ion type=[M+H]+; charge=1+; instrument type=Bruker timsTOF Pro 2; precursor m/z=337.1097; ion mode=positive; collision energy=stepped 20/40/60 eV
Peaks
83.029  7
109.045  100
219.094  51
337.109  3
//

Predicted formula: C18H13FN4O2. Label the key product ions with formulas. 219.094 C12H12FN2O+; 109.045 C7H6F+. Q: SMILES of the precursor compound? N#Cc1c[nH]c(C(=O)Nc2cccn(Cc3ccc(F)cc3)c2=O)c1.
